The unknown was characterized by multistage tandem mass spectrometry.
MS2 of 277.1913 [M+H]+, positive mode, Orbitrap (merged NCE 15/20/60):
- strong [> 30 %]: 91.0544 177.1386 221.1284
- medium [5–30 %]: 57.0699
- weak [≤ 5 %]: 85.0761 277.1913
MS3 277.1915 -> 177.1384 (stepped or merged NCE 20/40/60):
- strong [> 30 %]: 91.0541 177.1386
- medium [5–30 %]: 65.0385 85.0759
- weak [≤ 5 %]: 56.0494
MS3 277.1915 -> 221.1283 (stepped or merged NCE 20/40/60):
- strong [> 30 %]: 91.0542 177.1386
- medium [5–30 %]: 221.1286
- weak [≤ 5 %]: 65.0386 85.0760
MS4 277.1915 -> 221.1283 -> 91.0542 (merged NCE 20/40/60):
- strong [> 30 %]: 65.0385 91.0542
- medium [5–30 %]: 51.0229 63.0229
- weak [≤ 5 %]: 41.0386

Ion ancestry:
C16H25N2O2+ -(C5H8O2)-> C11H17N2+
C16H25N2O2+ -(C4H8)-> C12H17N2O2+ -(C5H10N2O2)-> C7H7+
{"formula": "C16H24N2O2", "smiles": "CC(C)(C)OC(=O)N1CCN(Cc2ccccc2)CC1"}
